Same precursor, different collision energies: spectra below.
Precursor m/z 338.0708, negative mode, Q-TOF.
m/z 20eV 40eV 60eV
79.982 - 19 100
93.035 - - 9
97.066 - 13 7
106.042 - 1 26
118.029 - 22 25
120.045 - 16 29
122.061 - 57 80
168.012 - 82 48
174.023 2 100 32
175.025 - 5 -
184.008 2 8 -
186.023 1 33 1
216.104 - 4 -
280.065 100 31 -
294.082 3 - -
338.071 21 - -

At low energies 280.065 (C13H14NO4S-) dominates the spectrum; 79.982 (H2NO2S-) does so at high energies.
{"adduct": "[M-H]-", "fragments": "280.065 C13H14NO4S-, 186.023 C7H8NO3S-, 174.023 C6H8NO3S-, 168.012 C7H6NO2S-, 122.061 C7H8NO-, 120.045 C7H6NO-, 118.029 C7H4NO-, 106.042 C7H6O-", "formula": "C15H17NO6S", "smiles": "Cc1cc(S(=O)(=O)NCc2cccc(OCC(=O)O)c2)c(C)o1"}
